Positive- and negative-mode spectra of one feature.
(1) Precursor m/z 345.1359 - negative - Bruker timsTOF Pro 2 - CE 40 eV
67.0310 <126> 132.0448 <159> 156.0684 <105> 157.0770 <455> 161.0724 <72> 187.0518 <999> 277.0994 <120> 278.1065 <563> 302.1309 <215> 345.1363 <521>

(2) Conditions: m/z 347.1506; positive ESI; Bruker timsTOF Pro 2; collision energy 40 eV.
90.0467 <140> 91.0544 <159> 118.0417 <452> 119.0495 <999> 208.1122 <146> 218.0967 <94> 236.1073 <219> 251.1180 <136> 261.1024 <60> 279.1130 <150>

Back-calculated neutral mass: 346.1432 from 345.1359 as [M-H]-, 346.1433 from 347.1506 as [M+H]+.
Give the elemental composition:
C20H18N4O2
Fragment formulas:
from the [M-H]- precursor, 302.1309 C19H16N3O-, 278.1065 C17H14N2O2-, 187.0518 C10H7N2O2-, 157.0770 C10H9N2-, 132.0448 C8H6NO-
Proposed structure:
O=C(Nc1ccc2c(c1)C(=O)NCC2)c1ccc(Cn2ccnc2)cc1
